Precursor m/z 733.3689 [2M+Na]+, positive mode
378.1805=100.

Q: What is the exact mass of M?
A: 355.1896
Q: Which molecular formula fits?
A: C20H25N3O3
Q: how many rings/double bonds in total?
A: 10
Q: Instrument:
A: Bruker timsTOF Pro 2
Q: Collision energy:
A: 20/40/60 eV combined
Q: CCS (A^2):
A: 286.3
